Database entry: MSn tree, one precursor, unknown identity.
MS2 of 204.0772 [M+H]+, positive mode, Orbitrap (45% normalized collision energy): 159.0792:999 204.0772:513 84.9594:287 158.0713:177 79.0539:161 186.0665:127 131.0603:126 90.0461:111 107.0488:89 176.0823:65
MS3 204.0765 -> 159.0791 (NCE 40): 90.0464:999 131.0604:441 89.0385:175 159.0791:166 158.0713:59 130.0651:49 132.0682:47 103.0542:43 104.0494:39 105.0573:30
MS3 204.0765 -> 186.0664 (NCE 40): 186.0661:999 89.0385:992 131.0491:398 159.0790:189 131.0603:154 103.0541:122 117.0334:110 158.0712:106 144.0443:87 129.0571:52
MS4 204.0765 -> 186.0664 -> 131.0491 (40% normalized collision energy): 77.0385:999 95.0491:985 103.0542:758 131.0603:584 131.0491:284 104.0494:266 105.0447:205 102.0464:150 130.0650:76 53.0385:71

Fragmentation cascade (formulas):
C10H10N3O2+ -(CHO2)-> C9H9N3+
C10H10N3O2+ -(H2O)-> C10H8N3O+ -(CHN3)-> C9H7O+
Which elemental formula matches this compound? C10H9N3O2. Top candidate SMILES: c1cc(-n2cnnc2)ccc1CC(=O)O.
